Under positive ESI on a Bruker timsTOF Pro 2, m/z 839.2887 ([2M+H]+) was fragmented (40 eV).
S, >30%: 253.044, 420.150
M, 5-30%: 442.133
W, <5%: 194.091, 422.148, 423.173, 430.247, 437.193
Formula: C22H21N5O2S
Smiles: Cc1noc(C2CCCN(C(=O)c3cn(-c4ccccc4)nc3-c3cccs3)C2)n1
Name: 3-(3-methyl-1,2,4-oxadiazol-5-yl)-1-[1-phenyl-3-(thiophen-2-yl)-1H-pyrazole-4-carbonyl]piperidine
